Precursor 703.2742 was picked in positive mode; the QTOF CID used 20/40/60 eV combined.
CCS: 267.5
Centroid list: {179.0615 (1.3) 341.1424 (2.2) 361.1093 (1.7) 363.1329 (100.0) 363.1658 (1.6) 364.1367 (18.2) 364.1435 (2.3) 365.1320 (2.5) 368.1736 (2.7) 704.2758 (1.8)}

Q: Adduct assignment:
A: [2M+Na]+
Q: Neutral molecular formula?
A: C19H20N2O4
Q: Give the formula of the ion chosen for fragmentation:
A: C38H40N4NaO8+
Q: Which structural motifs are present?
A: amide; lactam; methoxy; benzene ring
Q: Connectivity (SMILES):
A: COc1ccc(C(=O)Nc2ccc3c(c2)CCNC3=O)c(C)c1OC
